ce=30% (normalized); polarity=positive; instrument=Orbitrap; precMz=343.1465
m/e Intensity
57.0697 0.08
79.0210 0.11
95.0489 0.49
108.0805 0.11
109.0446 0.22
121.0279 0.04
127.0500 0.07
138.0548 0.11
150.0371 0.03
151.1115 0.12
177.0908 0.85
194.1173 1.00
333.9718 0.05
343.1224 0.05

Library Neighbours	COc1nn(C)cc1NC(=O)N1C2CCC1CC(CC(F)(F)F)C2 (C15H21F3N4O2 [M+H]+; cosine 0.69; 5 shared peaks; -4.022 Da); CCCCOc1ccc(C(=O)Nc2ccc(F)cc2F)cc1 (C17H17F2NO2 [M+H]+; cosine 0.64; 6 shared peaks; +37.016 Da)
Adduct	[M+H]+
Candidate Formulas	C13H25Cl2FN4O (+0.8 ppm), C17H24FO4P (-1.2 ppm), C19H22N2O2S (-2.9 ppm), C17H21F3N2S (+4.3 ppm), C12H22N8S2 (-4.9 ppm); 34 CHNOPSFCl formulas within 5 ppm
Formula	C19H22N2O2S
Precursor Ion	C19H23N2O2S+
Smiles	c1(C(=O)NC(=S)Nc2ccc(C)cc2)cccc(OCCCC)c1
Name	3-butoxy-N-[(4-methylphenyl)carbamothioyl]benzamide
